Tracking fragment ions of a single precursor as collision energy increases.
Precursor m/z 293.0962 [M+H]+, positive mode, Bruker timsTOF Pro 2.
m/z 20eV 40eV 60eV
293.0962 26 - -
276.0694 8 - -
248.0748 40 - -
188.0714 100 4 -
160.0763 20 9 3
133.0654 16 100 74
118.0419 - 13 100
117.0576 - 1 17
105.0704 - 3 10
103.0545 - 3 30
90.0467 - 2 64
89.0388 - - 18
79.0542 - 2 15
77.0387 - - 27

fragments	248.0748 C13H14NO2S+; 188.0714 C11H10NO2+; 160.0763 C10H10NO+; 117.0576 C8H7N+; 90.0467 C7H6+; 89.0388 C7H5+; 79.0542 C6H7+; 77.0387 C6H5+
formula	C14H16N2O3S
smiles	CC(SCc1coc(-c2ccc(OC)cc2)n1)C(N)=O
